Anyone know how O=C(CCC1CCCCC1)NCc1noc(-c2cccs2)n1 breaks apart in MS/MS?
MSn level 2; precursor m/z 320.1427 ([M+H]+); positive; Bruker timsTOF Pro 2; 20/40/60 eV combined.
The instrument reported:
MZ:
67.055; 69.070; 77.039; 79.055; 91.055; 93.070; 95.086; 110.991; 121.102; 139.113; 182.039; 184.035; 302.133; 320.143
Rel. Int.:
5; 2; 10; 20; 4; 20; 6; 16; 41; 4; 100; 5; 3; 7
ann:
C5H7+; C5H9+; C6H5+; C6H7+; C7H7+; C7H9+; C7H11+; -; C9H13+; C9H15O+; C7H8N3OS+; -; C16H20N3OS+; C16H22N3O2S+
CCS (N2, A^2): 179.1
